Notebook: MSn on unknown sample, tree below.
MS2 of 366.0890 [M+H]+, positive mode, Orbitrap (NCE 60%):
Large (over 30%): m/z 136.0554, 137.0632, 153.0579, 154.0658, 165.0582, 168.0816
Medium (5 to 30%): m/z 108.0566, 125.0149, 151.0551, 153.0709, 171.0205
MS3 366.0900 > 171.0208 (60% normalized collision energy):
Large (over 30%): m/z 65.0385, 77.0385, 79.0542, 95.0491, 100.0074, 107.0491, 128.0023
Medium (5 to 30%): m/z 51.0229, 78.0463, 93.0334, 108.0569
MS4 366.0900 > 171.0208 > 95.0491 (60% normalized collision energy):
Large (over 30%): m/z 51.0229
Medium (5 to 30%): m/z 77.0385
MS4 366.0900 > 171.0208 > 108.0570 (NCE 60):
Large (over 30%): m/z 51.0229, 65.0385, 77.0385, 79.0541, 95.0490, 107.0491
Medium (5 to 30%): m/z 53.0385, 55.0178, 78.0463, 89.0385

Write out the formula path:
C18H18ClFNO4+ -(C10H10FNO2)-> C8H8ClO2+ -(C2HClO)-> C6H7O+
C18H18ClFNO4+ -(C10H10FNO2)-> C8H8ClO2+ -(CClO)-> C7H8O+
Formula	C18H17ClFNO4
Smiles	O(C)c1cc(Cl)cc2c1OC(C)C(=O)N(c1ccc(OC)c(F)c1)C2
